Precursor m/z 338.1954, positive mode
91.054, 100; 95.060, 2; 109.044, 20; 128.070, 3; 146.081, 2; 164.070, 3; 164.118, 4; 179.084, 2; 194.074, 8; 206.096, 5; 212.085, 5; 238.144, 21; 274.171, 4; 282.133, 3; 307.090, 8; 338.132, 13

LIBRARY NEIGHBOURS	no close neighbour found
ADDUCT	[M+H]+
NEUTRAL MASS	337.1889
FORMULA	C18H27NO5
PRECURSOR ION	C18H28NO5+
FRAGMENTS	238.144 C13H20NO3+; 128.070 C6H10NO2+; 91.054 C7H7+
GROUPS	alcohol; carbamate; benzene ring; morpholine
SMILES	O1C(CO)CN(C(=O)OC(C)(C)C)CC1COCc1ccccc1
INSTRUMENT	Orbitrap ID-X
COLLISION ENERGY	merged NCE 20/30/60
